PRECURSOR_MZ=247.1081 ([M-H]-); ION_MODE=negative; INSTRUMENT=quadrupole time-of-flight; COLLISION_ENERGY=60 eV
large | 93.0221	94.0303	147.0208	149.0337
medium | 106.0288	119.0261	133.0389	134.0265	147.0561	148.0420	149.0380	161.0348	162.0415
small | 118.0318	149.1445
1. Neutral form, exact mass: 248.1161
2. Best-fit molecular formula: C13H16N2O3
3. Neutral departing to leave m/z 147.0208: C6H12O
4. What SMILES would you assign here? C(=O)(c1cncc(O)c1)N1CCC(OCC=C)C1
